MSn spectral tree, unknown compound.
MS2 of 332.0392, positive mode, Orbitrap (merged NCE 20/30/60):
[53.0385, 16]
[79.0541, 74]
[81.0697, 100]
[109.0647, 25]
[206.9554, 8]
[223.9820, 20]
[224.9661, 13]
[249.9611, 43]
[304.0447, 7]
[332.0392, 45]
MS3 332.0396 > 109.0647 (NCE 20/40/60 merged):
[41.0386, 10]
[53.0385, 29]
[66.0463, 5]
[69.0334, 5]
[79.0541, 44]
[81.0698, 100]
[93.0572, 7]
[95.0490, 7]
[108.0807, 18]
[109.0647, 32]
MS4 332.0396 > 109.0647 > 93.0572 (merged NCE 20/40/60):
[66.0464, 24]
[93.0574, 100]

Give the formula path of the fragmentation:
C15H15BrN3O+ -(C8H6BrN3)-> C7H9O+
Which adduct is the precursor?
[M+H]+
Chemical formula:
C15H14BrN3O
What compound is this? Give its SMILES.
c12ncc(Br)cc1ccc(NC(=O)C1(C)CC(=C)C1)n2
Which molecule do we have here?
N-(6-bromo-1,8-naphthyridin-2-yl)-1-methyl-3-methylidenecyclobutane-1-carboxamide
